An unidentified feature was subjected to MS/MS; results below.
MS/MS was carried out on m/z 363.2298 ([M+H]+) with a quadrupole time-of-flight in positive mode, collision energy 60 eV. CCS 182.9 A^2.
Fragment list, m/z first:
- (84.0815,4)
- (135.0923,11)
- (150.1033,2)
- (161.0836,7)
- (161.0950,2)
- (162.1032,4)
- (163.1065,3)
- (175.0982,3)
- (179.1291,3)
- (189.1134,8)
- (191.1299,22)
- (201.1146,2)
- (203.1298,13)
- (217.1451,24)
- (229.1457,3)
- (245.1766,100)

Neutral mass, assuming [M+H]+: 363.2298 - 1.0073 = 362.2225 Da.
There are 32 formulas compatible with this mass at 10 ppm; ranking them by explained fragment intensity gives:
C18H27FN6O -1.4 ppm, 99%
C21H26N6 +1.7 ppm, 99%
C20H31ClN4 -3.3 ppm, 99%
C18H30N6S -7.6 ppm, 99%
Equal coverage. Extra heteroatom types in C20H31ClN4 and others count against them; C21H26N6 stands (+1.7 ppm, RDBE 12).
Main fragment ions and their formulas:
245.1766 C14H21N4+, loss of C7H6N2
217.1451 C12H17N4+, loss of C9H10N2
203.1298 C11H15N4+, loss of C10H12N2
191.1299 C10H15N4+, loss of C11H12N2
189.1134 C10H13N4+, loss of C11H14N2
161.0836 C8H9N4+, loss of C13H18N2
84.0815 C5H10N+, loss of C16H17N5; tetrahydropyridinium (piperidine type)
Annotated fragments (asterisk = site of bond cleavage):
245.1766 *CC1CCCN1c1cc(N2CCCCC2)ncn1
217.1451 *CCCN(*)c1cc(N2CCCCC2)ncn1
203.1298 *CCN(*)c1cc(N2CCCCC2)ncn1
191.1299 *CN(*)c1cc(N2CCCCC2)ncn1
Output: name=1-({1-[6-(piperidin-1-yl)pyrimidin-4-yl]pyrrolidin-2-yl}methyl)-1H-1,3-benzodiazole; formula=C21H26N6; smiles=c1ccc2c(c1)ncn2CC1CCCN1c1cc(N2CCCCC2)ncn1
